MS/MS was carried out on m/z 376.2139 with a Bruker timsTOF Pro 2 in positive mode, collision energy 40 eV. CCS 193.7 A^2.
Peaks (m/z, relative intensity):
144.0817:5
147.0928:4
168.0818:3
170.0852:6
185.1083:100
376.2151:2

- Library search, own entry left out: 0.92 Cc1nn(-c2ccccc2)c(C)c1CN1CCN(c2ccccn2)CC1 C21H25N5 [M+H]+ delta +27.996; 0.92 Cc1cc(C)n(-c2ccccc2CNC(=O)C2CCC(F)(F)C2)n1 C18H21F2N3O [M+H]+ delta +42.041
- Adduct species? [M+H]+
- Which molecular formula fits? C22H25N5O
- Which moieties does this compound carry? amide, benzene ring, pyridine, pyrrolidine, pyrazole
- Structure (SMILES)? Cc1cc(C)n(-c2ccccc2CNC(=O)c2cc(N3CCCC3)ccn2)n1
